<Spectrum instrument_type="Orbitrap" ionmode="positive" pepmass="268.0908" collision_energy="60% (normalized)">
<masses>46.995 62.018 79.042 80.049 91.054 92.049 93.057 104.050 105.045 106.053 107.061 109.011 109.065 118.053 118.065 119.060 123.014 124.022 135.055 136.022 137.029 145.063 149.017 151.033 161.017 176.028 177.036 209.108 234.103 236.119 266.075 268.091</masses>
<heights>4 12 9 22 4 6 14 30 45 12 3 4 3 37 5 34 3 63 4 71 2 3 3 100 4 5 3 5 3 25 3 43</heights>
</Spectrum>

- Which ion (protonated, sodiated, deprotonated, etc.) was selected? [M+H]+
- Enter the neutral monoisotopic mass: 267.0830
- What's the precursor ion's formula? C15H14N3S+
- Dominant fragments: 104.050 C7H6N+; 93.057 C6H7N+; 92.049 C6H6N+; 80.049 C5H6N+; 79.042 C5H5N+
- Determine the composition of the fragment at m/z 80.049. C5H6N+
- Going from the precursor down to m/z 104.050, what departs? C8H8N2S
- Formula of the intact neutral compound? C15H13N3S
- How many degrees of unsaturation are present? 11
- Chemical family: Benzenoids > Benzene and substituted derivatives > Aniline and substituted anilines
- Groups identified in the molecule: aniline nitrogen; benzene ring; pyridine; thiazole
- Predicted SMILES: Cc1cccc(Nc2nc(-c3ccncc3)cs2)c1
